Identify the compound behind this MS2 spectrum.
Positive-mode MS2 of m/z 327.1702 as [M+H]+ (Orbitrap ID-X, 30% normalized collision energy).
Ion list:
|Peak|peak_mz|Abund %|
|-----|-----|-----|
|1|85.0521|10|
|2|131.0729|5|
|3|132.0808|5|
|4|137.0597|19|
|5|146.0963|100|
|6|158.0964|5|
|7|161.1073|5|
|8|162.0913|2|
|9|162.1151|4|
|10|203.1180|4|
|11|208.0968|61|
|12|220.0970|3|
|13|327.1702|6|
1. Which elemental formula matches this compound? C19H22N2O3
2. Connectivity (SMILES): O(CC(=O)N1CCN(C)c2ccccc2C1)c1cccc(OC)c1
